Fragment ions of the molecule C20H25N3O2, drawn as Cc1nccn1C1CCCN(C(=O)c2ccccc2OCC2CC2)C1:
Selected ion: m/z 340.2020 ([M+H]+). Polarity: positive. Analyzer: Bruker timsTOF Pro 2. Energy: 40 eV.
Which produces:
-----
91.0551 (18)
107.0499 (3)
119.0864 (6)
121.0291 (100)
129.0703 (5)
131.0500 (3)
131.0861 (4)
133.0290 (24)
133.0653 (4)
147.0810 (22)
175.0760 (16)
204.1027 (3)
-----
